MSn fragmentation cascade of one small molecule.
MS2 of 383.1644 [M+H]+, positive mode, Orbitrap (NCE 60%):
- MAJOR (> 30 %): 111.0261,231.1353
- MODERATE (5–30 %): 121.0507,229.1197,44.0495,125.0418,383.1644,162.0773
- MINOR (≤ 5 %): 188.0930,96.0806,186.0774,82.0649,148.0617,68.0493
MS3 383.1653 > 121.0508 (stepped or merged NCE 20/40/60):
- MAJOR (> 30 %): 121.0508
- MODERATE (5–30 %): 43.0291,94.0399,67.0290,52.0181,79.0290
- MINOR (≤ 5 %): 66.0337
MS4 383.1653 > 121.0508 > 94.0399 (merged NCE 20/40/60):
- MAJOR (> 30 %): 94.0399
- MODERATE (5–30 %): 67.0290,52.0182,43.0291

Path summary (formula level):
C19H23N6OS+ -(C14H18N2OS)-> C5H5N4+ -(CHN)-> C4H4N3+
Question: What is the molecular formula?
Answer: C19H22N6OS
Question: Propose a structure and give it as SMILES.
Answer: Cc1ccsc1CCC(=O)N1CC2CN(c3ccc4nncn4n3)CC2C1
